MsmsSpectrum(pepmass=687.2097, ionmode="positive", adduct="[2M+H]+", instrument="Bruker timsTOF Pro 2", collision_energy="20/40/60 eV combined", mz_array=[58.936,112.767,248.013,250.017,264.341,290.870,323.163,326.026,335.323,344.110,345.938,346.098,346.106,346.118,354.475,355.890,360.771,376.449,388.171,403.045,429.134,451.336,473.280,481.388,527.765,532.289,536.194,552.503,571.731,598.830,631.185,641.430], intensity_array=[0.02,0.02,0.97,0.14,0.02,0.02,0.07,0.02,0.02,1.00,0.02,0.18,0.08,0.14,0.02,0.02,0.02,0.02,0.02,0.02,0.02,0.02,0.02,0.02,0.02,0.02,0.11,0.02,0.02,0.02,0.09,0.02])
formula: C16H22ClNO3S
precursor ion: C32H45Cl2N2O6S2+
fragments: 248.013 C9H11ClNO3S+
smiles: CC1CCCCC1N(C)C(=O)CS(=O)(=O)c1ccccc1Cl
